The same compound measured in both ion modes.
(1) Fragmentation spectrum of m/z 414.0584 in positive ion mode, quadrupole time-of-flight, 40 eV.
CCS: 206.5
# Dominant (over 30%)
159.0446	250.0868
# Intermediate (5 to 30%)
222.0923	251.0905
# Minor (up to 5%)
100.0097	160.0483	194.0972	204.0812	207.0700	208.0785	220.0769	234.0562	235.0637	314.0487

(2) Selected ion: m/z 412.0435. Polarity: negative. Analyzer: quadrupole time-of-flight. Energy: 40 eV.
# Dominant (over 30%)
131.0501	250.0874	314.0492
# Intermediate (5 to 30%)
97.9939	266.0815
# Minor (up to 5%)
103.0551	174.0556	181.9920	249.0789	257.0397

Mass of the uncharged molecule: 413.0511 from 414.0584 as [M+H]+, 413.0508 from 412.0435 as [M-H]-.
Q: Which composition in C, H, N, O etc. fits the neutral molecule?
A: C19H15N3O4S2
Q: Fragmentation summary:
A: from the [M-H]- precursor, 314.0492 C16H12NO4S-; 250.0874 C16H12NO2-; 249.0789 C16H11NO2-; 131.0501 C9H7O-; 103.0551 C8H7-
Q: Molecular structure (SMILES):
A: Cc1c(C(=O)Nc2ccc(S(=O)(=O)Nc3nccs3)cc2)oc2ccccc12
